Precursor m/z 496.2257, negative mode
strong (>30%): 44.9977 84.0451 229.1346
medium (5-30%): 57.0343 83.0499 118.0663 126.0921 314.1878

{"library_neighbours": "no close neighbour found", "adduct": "[M+HCOO]-", "neutral_mass": "451.2271", "formula": "C26H30FN3O3", "fragments": "314.1878 C18H24N3O2-; 229.1346 C14H17N2O-; 126.0921 C7H12NO-; 84.0451 C4H6NO-; 57.0343 C3H5O-", "smiles": "O=C(NC(CN1CCCC1=O)c1ccccc1)C1CCCN(C(=O)Cc2ccc(F)cc2)C1", "instrument": "Orbitrap ID-X", "collision_energy": "60% (normalized)"}
